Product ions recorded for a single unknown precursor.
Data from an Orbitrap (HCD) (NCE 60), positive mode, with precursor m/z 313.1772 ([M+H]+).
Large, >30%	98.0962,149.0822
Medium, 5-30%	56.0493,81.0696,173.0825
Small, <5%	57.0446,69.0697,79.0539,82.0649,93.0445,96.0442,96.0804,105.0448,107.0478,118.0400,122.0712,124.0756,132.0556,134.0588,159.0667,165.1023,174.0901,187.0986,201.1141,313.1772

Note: [M+H]+ assumed; M = 313.1772 - 1.0073 = 312.1699 Da.
15 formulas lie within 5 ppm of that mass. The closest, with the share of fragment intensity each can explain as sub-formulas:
C16H20N6O +0.2 ppm, 100%
C13H21FN6O2 -3.5 ppm, 87%
C15H24N2O5 +4.5 ppm, 35%
The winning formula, C16H20N6O, shows a +0.2 ppm deviation and RDBE 10.
Peak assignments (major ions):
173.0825 C9H9N4+, loss of C7H12N2O
149.0822 C7H9N4+, loss of C9H12N2O
134.0588 C6H6N4+, loss of C10H15N2O
124.0756 C7H10NO+, loss of C9H11N5
98.0962 C6H12N+, loss of C10H9N5O
93.0445 C5H5N2+, loss of C11H16N4O
82.0649 C5H8N+, loss of C11H13N5O
81.0696 C6H9+, loss of C10H12N6O
56.0493 C3H6N+, loss of C13H15N5O
Suggested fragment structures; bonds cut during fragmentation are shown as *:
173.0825 *CC(*)N(C)c1ncnc2[nH]ccc12
149.0822 *N(C)c1ncnc2[nH]ccc12
134.0588 *N(*)c1ncnc2[nH]ccc12
124.0756 *C(=O)N1CCC(C)C(*)C1
Best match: Tofacitinib (C16H20N6O), SMILES CC1CCN(C(=O)CC#N)CC1N(C)c1ncnc2[nH]ccc12
